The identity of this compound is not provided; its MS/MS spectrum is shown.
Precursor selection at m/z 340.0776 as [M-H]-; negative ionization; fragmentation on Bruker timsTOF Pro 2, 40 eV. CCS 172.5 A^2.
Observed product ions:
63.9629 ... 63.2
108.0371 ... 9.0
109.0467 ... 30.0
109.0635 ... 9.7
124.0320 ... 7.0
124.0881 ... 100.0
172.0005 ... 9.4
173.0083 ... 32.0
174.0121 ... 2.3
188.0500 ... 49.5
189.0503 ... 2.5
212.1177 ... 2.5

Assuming [M-H]-, subtracting the adduct gives 340.0776 + 1.0073 = 341.0849 Da for the neutral.
We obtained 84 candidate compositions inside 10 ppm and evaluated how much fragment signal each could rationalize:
C14H16FN3O4S +0.9 ppm, 100%
C11H17F2N3O5S -2.4 ppm, 100%
C9H17ClFN7O2S +3.4 ppm, 100%
C12H21FNO5PS -3.9 ppm, 96%
C13H21ClFNO4S -4.4 ppm, 93%
Coverage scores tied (C14H16FN3O4S, C11H17F2N3O5S); formula set to C14H16FN3O4S (+0.9 ppm, RDBE 8).
Fragment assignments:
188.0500 C6H10N3O2S-, loss of C8H5FO2
173.0083 C7H6FO2S-, loss of C7H9N3O2
124.0881 C6H10N3-, loss of C8H5FO4S
109.0467 C7H6F-, loss of C7H9N3O4S
63.9629 O2S-, loss of C14H15FN3O2
Cleaved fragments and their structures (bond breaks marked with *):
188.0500 *S(=O)(=O)Nc1cn(C)nc1CC
173.0083 *c1cc(S(*)(=O)=O)cc(F)c1C
124.0881 *Nc1cn(C)nc1CC
109.0467 *c1cc(*)c(C)c(F)c1
The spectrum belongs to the C14H16FN3O4S compound CCc1nn(C)cc1NS(=O)(=O)c1cc(F)c(C)c(C(=O)O)c1.
